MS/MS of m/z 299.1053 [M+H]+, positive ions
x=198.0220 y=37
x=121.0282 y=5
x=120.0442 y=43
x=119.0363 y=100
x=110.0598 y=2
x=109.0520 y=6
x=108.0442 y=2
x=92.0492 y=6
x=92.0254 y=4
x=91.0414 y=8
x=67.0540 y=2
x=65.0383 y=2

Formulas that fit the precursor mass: C11H20FO6P (-0.4 ppm), C10H16F2N2O6 (+1.3 ppm), C13H18N2O4S (-2.4 ppm), C13H21ClF2OS (+3.5 ppm), C19H13F3 (+3.7 ppm); 22 CHNOPSFCl formulas within 5 ppm. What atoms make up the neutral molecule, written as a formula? C13H18N2O4S. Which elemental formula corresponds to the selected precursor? C13H19N2O4S+. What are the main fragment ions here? 198.0220 C8H8NO3S+, 120.0442 C7H6NO+, 119.0363 C7H5NO+, 109.0520 C6H7NO+, 91.0414 C6H5N+. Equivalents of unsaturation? 6. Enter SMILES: CS(=O)(=O)Nc1ccc(C(=O)NCC2(O)CCC2)cc1. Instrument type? Orbitrap ID-X. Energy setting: NCE 60.
